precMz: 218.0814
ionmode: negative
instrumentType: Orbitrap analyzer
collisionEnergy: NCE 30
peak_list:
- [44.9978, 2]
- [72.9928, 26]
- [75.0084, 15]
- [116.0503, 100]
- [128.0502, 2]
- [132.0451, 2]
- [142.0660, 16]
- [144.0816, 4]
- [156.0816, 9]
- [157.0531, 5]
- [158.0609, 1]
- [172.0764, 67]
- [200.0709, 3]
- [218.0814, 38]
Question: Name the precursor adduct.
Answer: [M-H]-
Question: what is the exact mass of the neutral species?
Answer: 219.0895
Question: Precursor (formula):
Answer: C12H12NO3-
Question: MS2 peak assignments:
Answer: 172.0764 C11H10NO-; 116.0503 C8H6N-; 72.9928 C2HO3-
Question: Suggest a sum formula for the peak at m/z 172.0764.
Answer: C11H10NO-
Question: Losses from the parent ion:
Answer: CH2O2 (formic acid (or H2O + CO)) to 172.0764
Question: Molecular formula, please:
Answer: C12H13NO3
Question: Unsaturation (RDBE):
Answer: 7
Question: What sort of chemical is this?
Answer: Indoles
Question: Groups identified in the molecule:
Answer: carboxylic acid; alcohol; benzene ring; indole
Question: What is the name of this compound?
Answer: 2-hydroxy-3-(1H-indol-3-yl)butanoic acid
Question: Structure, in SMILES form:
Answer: c1ccc2c(C(C)C(O)C(=O)O)c[nH]c2c1
